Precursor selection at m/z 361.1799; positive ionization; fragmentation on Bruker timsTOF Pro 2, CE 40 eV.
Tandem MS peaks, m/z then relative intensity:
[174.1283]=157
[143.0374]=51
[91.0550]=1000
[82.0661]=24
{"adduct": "[M+H]+", "formula": "C19H25ClN4O", "smiles": "Cc1nn(CC(=O)NC2CCN(Cc3ccccc3)CC2)c(C)c1Cl"}
